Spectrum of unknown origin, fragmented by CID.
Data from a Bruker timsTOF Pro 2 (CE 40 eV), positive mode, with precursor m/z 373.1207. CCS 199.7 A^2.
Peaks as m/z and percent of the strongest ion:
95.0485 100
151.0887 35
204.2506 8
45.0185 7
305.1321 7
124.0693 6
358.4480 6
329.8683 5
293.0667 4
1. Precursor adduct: [M+H]+
2. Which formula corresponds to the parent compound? C19H20N2O4S
3. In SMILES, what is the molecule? c1ccc(Oc2ncccc2CNC(C)c2ccoc2)cc1S(C)(=O)=O
